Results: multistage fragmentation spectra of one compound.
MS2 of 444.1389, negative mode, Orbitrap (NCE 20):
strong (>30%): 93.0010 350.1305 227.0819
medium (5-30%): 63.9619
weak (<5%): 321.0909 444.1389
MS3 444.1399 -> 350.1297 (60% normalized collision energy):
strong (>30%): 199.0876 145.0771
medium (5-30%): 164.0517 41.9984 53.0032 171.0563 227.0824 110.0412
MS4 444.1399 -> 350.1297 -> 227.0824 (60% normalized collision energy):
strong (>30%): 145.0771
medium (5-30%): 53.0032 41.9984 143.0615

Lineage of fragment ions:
C22H23FN3O4S- -(C2H6O2S)-> C20H17FN3O2- -(C7H6FN)-> C13H11N2O2-
adduct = [M-H]-
formula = C22H24FN3O4S
smiles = CCS(=O)(=O)N1CCCc2cc(NC(=O)C3CC(=O)N(c4ccc(F)cc4)C3)ccc21
